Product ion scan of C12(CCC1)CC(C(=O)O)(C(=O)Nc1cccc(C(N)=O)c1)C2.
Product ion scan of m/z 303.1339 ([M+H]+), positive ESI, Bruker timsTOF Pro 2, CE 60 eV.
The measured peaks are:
+++ (over 30%): 77.0387,144.0452,94.0658,91.0550
++ (5 to 30%): 116.0502,89.0391,92.0500,93.0707
